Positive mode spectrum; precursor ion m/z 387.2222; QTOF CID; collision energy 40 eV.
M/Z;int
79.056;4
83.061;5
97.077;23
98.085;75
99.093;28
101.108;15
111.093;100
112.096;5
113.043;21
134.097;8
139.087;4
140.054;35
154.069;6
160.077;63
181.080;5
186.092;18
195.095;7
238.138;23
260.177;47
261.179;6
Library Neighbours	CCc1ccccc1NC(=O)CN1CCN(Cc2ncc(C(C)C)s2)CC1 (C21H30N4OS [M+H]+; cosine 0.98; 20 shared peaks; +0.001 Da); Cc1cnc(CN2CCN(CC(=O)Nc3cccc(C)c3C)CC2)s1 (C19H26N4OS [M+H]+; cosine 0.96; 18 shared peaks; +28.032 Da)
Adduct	[M+H]+
Neutral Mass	386.2140
Candidate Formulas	C21H30N4OS (+2.3 ppm), C25H32ClF (-7.1 ppm), C14H35N4O4PS (+8.4 ppm); 60 CHNOPSFCl formulas within 10 ppm
Formula	C21H30N4OS
Fragments	260.177 C15H22N3O+; 238.138 C12H20N3S+; 160.077 C10H10NO+; 140.054 C7H10NS+; 111.093 C6H11N2+; 99.093 C5H11N2+; 98.085 C5H10N2+; 97.077 C5H9N2+
Smiles	Cc1cccc(NC(=O)CN2CCN(Cc3ncc(C(C)C)s3)CC2)c1C
Name	N-(2,3-dimethylphenyl)-2-(4-{[5-(propan-2-yl)-1,3-thiazol-2-yl]methyl}piperazin-1-yl)acetamide
